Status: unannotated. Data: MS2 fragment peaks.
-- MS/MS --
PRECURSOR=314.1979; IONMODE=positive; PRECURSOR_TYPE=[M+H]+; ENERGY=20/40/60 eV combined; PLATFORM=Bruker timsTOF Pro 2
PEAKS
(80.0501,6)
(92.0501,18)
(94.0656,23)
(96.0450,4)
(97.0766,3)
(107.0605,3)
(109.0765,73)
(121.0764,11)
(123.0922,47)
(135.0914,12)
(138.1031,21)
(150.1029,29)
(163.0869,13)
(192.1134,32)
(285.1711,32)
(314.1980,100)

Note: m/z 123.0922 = C7H11N2+
Which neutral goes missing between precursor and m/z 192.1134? C7H10N2
Neutral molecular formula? C17H23N5O
Q: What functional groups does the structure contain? amide; secondary amine; pyridine; pyrrolidine; pyrazole
Please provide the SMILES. Cc1c(C2CNCC2C(=O)N(C)Cc2cccnc2)cnn1C
Exam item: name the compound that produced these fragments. (3R,4S)-4-(1,5-dimethyl-1H-pyrazol-4-yl)-N-methyl-N-[(pyridin-3-yl)methyl]pyrrolidine-3-carboxamide
